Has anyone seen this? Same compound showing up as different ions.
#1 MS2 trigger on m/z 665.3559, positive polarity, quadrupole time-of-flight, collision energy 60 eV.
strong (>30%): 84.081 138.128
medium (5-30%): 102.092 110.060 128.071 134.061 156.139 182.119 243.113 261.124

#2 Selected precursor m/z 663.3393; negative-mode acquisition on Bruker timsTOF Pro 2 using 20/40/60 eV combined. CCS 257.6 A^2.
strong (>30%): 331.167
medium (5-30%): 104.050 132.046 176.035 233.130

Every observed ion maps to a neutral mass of 332.1743 from 665.3559 as [2M+H]+, 332.1733 from 663.3393 as [2M-H]-.
- Neutral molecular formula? C18H24N2O4
- Which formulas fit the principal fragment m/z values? from the [2M+H]+ precursor, 261.124 C14H17N2O3+; 243.113 C14H15N2O2+; 138.128 C9H16N+; 128.071 C6H10NO2+; 84.081 C5H10N+
- Assigned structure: c1c(CNC(=O)N2CCC(OC3CCC3)CC2)cccc1C(=O)O
